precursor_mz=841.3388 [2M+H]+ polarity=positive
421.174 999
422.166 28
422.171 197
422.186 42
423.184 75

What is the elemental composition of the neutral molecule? C22H23F3N2O3
Which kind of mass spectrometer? Bruker timsTOF Pro 2
CE: 20 eV
Collision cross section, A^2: 286.3
